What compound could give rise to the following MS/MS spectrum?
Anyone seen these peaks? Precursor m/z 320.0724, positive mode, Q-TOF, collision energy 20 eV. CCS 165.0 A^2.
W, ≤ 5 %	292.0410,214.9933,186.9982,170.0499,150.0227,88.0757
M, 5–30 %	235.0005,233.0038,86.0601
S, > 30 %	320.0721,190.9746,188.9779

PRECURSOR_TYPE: [M+H]+
Monoisotopic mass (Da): 319.0645
Which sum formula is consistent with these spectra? C13H18ClNO4S
Contained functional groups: sulfonamide, benzene ring, morpholine, aryl chloride
Annotation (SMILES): CCOc1cc(C)c(Cl)cc1S(=O)(=O)N1CCOCC1
